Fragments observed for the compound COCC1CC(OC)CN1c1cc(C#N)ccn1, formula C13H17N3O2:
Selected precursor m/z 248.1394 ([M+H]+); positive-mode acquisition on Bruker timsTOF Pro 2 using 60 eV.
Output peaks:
m/z (Th)	norm. int. %	ion
76.018	25	C5H2N+
80.050	12	C5H6N+
92.037	5	C5H4N2+
103.029	100	C6H3N2+
105.045	8	C6H5N2+
130.041	5	C7H4N3+
132.056	14	C7H6N3+
142.053	22	C9H6N2+
144.056	65	C8H6N3+
156.056	6	C9H6N3+
168.057	5	C10H6N3+
169.064	7
CCS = 156.2
